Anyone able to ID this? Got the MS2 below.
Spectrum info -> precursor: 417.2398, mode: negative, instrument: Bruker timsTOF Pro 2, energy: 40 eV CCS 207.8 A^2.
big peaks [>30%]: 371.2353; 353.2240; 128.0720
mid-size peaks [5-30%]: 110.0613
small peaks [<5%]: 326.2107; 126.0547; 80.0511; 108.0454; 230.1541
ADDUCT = [M+HCOO]-
FORMULA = C22H32N2O3
SMILES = CC1(C)CCC(C)(C)c2cc(C(=O)NCC3(C(N)=O)CCOCC3)ccc21
